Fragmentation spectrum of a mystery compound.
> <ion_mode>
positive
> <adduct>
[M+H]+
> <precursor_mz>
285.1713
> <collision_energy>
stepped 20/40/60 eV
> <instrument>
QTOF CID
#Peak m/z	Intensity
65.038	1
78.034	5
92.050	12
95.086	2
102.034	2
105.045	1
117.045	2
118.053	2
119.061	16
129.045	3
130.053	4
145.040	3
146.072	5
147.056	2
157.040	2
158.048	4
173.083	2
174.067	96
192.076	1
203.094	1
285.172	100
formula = C16H20N4O
smiles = NCc1ccc2nc(C(=O)N3CC4CCC3CC4)cn2c1
